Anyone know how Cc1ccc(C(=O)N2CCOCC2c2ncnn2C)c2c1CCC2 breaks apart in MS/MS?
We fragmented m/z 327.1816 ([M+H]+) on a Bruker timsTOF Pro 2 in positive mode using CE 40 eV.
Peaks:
159.0811 100 C11H11O+
131.0861 35 C10H11+
91.0550 8 C7H7+
116.0624 5 C9H8+
129.0704 3 C10H9+
115.0546 2 C9H7+
